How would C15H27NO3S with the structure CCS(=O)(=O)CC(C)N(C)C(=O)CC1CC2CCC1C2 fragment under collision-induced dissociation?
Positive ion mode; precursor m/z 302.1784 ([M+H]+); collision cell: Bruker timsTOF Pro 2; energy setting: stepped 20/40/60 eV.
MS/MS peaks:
strong (>30%): 166.0906 [C6H16NO2S+]
medium (5-30%): 95.0860 [C7H11+] 109.1018 [C8H13+] 137.0967 [C9H13O+] 302.1797 [C15H28NO3S+]
weak (<5%): 109.0327 [C3H9O2S+]
